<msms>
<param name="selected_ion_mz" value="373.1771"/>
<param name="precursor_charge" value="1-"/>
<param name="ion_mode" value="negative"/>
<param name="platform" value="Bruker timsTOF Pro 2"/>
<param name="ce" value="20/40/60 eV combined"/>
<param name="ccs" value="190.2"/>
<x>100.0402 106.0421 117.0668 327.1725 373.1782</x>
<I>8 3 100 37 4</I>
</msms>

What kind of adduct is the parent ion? [M+HCOO]-
Write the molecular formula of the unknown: C19H24N2O3
PRECURSOR_FORMULA: C20H25N2O5-
SMILES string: COc1cccc(CC(NC(=O)NCC(C)O)c2ccccc2)c1
